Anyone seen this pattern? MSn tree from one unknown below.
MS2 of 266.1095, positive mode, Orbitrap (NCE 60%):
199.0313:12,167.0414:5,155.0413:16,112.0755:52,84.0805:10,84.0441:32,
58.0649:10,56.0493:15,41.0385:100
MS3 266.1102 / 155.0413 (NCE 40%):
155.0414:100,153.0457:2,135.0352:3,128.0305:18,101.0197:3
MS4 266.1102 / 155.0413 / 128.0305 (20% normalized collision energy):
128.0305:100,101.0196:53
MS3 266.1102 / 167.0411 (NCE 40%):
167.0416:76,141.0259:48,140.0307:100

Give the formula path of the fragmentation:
C13H14F2N3O+, minus C6H9NO gives C7H5F2N2+, minus CHN gives C6H4F2N+
C13H14F2N3O+, minus C5H9NO gives C8H5F2N2+
- How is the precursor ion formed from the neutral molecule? [M+H]+
- Neutral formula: C13H13F2N3O
- Enter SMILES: c12cc(F)c(F)cc1n(CCC(=O)NC1CC1)cn2
